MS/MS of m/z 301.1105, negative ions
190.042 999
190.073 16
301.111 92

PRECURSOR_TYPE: [M-H]-
Monoisotopic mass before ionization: 302.1186
Which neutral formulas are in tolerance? C17H19ClN2O (-2.7 ppm), C11H24Cl2N2O3 (+4.6 ppm), C8H12F2N10O (+4.7 ppm); 23 CHNOPSFCl formulas within 5 ppm
Write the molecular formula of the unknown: C17H19ClN2O
m/z 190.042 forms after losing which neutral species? C6H9NO
Compound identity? 5-(4-chlorophenyl)-N-cyclopentyl-2-methyl-1H-pyrrole-3-carboxamide
SMILES: Cc1[nH]c(-c2ccc(Cl)cc2)cc1C(=O)NC1CCCC1
MS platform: Orbitrap ID-X
Collision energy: NCE 45
